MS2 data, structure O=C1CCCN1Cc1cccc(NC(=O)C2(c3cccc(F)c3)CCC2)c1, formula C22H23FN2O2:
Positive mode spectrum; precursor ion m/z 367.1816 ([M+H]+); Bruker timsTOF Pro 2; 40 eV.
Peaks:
|| m/z || height ||
|| 98.0603 || 29.7 ||
|| 106.0655 || 19.4 ||
|| 109.0450 || 28.5 ||
|| 132.0449 || 59.0 ||
|| 132.0810 || 21.8 ||
|| 135.0609 || 21.9 ||
|| 147.0620 || 17.2 ||
|| 149.0767 || 100.0 ||
|| 158.0604 || 26.6 ||
|| 182.0603 || 17.2 ||
|| 198.0868 || 18.0 ||
|| 208.0760 || 17.8 ||
|| 211.0822 || 18.9 ||
|| 226.1034 || 63.5 ||
|| 234.0921 || 27.6 ||
|| 236.0876 || 18.8 ||
|| 237.0964 || 20.7 ||
|| 254.0982 || 71.4 ||
|| 254.1346 || 20.4 ||
|| 282.1293 || 53.1 ||
